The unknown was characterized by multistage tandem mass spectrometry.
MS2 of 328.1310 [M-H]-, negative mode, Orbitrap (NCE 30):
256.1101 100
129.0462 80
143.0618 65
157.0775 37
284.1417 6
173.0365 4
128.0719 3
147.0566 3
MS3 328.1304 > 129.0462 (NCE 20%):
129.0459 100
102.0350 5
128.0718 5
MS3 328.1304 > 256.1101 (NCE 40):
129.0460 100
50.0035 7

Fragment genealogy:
C17H18N3O4- -(C9H13NO4)-> C8H5N2-
C17H18N3O4- -(C3H4O2)-> C14H14N3O2-
Formula	C17H19N3O4
Smiles	C1COCCC1N(CCC(=O)O)C(=O)c1nccc2cccnc12
